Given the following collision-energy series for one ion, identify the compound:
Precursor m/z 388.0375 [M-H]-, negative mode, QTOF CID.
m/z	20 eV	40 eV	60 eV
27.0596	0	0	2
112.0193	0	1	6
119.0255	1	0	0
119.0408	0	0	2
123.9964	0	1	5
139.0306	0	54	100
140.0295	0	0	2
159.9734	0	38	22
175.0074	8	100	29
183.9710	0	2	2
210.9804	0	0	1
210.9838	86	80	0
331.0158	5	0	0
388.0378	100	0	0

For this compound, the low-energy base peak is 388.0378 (C17H12Cl2N5O2-) and the high-energy base peak is 139.0306 (C9H3N2-).
Question: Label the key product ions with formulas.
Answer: 210.9838 C9H5Cl2N2-, 175.0074 C9H4ClN2-, 139.0306 C9H3N2-
Question: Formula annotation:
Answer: C17H13Cl2N5O2
Question: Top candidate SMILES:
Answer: CNC(=O)c1cccc(NC(=O)c2ccn(-c3ccc(Cl)cc3Cl)n2)n1
